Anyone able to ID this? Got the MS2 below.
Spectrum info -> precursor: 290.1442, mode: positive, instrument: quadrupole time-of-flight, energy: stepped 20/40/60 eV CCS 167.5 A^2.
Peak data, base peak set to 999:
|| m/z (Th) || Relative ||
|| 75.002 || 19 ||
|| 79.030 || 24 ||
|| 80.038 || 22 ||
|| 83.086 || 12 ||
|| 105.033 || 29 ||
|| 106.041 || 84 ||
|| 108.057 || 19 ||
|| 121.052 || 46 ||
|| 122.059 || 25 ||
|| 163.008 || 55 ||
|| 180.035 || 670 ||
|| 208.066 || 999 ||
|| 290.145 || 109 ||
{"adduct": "[M+H]+", "neutral_mass": "289.1361", "fragments": "208.066 C8H10N5S+, 180.035 C6H6N5S+, 163.008 C6H3N4S+", "formula": "C14H19N5S", "smiles": "CCn1c(SC2CCC(C)C2)nnc1-c1cnccn1", "name": "2-{4-ethyl-5-[(3-methylcyclopentyl)sulfanyl]-4H-1,2,4-triazol-3-yl}pyrazine"}
